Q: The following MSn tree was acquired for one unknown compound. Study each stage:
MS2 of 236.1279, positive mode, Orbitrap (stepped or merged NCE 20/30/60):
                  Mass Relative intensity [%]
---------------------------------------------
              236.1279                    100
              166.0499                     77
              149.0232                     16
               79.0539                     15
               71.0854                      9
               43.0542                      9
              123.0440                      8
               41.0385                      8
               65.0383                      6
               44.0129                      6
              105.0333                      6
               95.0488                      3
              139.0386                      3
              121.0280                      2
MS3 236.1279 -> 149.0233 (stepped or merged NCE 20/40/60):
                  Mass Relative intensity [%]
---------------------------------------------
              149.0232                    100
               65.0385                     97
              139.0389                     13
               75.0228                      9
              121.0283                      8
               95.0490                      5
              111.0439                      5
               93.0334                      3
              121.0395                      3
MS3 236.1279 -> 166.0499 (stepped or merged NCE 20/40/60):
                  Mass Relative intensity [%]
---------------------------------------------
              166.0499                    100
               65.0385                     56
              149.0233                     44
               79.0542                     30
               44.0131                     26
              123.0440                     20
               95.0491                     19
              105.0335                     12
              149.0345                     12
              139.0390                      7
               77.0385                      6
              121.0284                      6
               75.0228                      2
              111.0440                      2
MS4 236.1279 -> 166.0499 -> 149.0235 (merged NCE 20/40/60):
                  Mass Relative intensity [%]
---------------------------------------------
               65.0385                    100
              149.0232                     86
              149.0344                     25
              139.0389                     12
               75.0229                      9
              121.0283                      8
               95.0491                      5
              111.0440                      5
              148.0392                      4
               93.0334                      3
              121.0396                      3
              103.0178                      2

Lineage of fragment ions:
C13H18NO3+ -(C5H13N)-> C8H5O3+
C13H18NO3+ -(C5H10)-> C8H8NO3+ -(H3N)-> C8H5O3+
- Which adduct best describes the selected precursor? [M+H]+
- Top-ranked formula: C13H17NO3
- Give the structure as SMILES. O=C(NCC(C)(C)C)c1ccc(C(=O)O)cc1
